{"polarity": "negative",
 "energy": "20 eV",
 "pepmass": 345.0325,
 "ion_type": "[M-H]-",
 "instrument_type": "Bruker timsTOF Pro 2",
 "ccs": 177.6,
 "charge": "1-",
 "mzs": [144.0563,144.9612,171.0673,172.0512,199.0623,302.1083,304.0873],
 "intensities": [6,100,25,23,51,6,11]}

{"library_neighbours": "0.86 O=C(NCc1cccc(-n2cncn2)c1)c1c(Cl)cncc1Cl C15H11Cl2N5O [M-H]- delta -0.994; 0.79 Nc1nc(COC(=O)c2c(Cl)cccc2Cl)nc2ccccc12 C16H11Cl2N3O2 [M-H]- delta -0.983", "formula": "C16H12Cl2N4O", "smiles": "O=C(NCc1cccc(-n2cncn2)c1)c1c(Cl)cccc1Cl"}
